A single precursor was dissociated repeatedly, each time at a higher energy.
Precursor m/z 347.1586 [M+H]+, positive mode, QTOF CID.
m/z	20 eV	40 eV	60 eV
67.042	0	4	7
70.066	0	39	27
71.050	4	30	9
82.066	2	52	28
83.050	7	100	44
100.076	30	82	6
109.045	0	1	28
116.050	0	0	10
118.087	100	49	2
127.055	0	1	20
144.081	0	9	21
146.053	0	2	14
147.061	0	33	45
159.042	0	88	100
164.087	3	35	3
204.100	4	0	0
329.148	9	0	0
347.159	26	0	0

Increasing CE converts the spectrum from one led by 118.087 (C5H12NO2+) to one led by 159.042 (C8H6F3+).
Write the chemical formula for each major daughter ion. 164.087 C10H11FN+, 159.042 C8H6F3+, 147.061 C10H8F+, 146.053 C10H7F+, 144.081 C10H10N+, 118.087 C5H12NO2+, 100.076 C5H10NO+, 83.050 C5H7O+
Formula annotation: C16H21F3N2O3
Structure, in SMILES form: CC(Cc1ccccc1C(F)(F)F)NC(=O)NCC1(O)CCOC1
